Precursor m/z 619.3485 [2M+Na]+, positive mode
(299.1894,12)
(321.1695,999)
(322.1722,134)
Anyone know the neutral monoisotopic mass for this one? 298.1794
What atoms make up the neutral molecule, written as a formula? C17H22N4O
Rings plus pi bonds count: 9
MS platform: Bruker timsTOF Pro 2
Energy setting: 20/40/60 eV combined
CCS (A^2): 292.9
